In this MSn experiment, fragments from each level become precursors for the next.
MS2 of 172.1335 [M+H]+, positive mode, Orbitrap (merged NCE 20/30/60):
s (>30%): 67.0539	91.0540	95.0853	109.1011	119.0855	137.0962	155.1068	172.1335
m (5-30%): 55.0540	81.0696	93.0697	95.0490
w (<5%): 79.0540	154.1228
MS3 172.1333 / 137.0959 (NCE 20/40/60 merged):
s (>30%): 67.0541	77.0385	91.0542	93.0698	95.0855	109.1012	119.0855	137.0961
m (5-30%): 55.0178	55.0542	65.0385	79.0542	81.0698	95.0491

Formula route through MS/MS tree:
C9H18NO2+, minus H5NO gives C9H13O+
formula	C9H17NO2
smiles	NC1CCCCC1CCC(=O)O
